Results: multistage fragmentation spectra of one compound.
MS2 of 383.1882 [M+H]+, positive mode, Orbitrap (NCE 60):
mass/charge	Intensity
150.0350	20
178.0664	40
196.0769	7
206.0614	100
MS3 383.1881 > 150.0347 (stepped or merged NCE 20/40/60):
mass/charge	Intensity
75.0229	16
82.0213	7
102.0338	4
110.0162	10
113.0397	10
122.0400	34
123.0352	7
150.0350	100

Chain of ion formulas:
C21H24FN4O2+ -(C13H19N3O)-> C8H5FNO+
{"formula": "C21H23FN4O2", "smiles": "Cc1ccncc1N1CCN(C(=O)c2cc(N3CCCC3=O)ccc2F)CC1"}
